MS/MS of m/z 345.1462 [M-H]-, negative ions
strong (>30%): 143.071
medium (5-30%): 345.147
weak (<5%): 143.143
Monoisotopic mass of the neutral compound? 346.1529. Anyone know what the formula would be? C18H22N2O5. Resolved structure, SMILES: CC1(C(=O)OCCCn2c(=O)[nH]c3ccccc3c2=O)CCOCC1. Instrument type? Bruker timsTOF Pro 2. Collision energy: 20 eV. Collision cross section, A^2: 178.8.
